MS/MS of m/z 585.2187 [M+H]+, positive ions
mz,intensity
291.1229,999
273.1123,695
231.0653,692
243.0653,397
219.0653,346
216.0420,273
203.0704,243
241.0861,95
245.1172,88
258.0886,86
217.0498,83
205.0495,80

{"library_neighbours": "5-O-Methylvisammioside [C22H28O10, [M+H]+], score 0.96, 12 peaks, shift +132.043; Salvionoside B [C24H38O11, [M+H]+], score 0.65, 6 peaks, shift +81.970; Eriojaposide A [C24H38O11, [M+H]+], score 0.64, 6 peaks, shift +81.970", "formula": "C27H36O14", "fragments": "291.1229 C16H19O5+; 273.1123 C16H17O4+; 243.0653 C14H11O4+; 241.0861 C15H13O3+; 231.0653 C13H11O4+; 219.0653 C12H11O4+; 216.0420 C12H8O4+; 203.0704 C12H11O3+", "class": "Organoheterocyclic compounds / Benzopyrans", "groups": "alcohol, methoxy, glycoside, benzene ring", "smiles": "COc1c2c(cc3oc(C)cc(=O)c13)OC(C(C)(C)OC1OC(COC3OCC(O)(CO)C3O)C(O)C(O)C1O)C2", "instrument": "Orbitrap ID-X", "collision_energy": "NCE 60"}
